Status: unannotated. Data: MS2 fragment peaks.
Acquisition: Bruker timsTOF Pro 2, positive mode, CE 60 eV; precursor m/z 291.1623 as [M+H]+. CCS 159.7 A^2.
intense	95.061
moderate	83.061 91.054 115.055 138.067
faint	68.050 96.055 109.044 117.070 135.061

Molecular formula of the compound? C15H19FN4O. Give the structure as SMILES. Cc1cc(F)ccc1CCNC(=O)NCc1cnn(C)c1.
